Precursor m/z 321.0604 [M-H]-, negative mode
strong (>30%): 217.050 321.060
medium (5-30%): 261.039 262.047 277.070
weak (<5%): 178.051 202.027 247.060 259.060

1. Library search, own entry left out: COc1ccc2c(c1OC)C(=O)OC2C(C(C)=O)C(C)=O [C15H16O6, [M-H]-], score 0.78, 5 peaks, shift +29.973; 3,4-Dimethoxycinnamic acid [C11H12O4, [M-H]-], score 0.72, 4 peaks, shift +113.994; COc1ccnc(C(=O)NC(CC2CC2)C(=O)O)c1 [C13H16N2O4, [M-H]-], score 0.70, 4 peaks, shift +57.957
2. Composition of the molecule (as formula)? C15H14O8
3. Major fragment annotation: 277.070 C14H13O6-; 261.039 C13H9O6-; 217.050 C12H9O4-
4. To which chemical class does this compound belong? Benzopyrans / 1-benzopyrans
5. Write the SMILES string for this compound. COC(=O)c1c(O)c(O)cc2oc3c(c(=O)c12)COC(C)(O)C3
6. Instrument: Orbitrap ID-X
7. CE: 20% (normalized)
